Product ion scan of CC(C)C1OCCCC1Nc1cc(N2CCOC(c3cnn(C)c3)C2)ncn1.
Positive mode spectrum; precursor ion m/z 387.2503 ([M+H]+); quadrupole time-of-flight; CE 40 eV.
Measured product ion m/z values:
DOMINANT:
261.1463 [C12H17N6O+] 387.2512 [C20H31N6O2+]
INTERMEDIATE:
71.0495 [C4H7O+] 109.1019 [C8H13+] 127.1124 [C8H15O+] 137.0830 [C6H9N4+] 179.0932 [C8H11N4O+]
MINOR:
85.0653 [C5H9O+] 110.0722 [C5H8N3+] 216.1125 [C12H14N3O+] 243.1354 [C12H15N6+] 263.1878 [C14H23N4O+]
CCS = 204.4
